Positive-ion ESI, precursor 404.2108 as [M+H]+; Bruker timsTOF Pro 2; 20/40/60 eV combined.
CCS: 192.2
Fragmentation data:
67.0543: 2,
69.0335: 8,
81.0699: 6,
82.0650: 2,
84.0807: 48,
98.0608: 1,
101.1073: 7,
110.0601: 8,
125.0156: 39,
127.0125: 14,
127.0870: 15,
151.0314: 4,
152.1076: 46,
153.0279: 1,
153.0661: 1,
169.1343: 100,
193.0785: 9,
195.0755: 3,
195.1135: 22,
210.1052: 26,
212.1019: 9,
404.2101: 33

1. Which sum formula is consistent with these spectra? C22H30ClN3O2
2. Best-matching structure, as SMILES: O=C(NCC1(c2cccc(Cl)c2)CCCC1)NC1CCN(C(=O)C2CC2)CC1
3. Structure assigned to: 3-{[1-(3-chlorophenyl)cyclopentyl]methyl}-1-(1-cyclopropanecarbonylpiperidin-4-yl)urea
